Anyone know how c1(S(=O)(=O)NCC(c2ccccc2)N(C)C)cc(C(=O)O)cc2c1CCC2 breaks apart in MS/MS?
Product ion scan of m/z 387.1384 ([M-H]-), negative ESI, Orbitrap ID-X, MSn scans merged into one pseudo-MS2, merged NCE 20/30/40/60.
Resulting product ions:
# tall, over 30%
181.033 [C9H9O2S-]	63.962 [O2S-]	196.044 [C9H10NO2S-]	387.138 [C20H23N2O4S-]	64.970 [HO2S-]	227.086 [C10H15N2O2S-]	343.148 [C19H23N2O2S-]
